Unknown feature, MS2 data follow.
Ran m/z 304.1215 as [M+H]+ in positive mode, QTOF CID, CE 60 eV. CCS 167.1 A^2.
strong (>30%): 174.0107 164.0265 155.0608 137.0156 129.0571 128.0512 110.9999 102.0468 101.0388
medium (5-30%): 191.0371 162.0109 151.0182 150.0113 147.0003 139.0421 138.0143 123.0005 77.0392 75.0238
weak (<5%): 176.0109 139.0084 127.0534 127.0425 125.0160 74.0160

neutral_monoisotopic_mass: 303.1138
Which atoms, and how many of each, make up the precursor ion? C16H19ClN3O+
Main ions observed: 174.0107 C10H5ClN+; 155.0608 C10H7N2+; 128.0512 C9H6N+
Note: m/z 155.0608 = C10H7N2+
Which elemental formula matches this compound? C16H18ClN3O
RDB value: 9
Which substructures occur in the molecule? alcohol; tertiary amine; benzene ring; piperidine; pyrazole; aryl chloride
Structure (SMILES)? OC12CC1CCN(Cc1c[nH]nc1-c1cccc(Cl)c1)C2
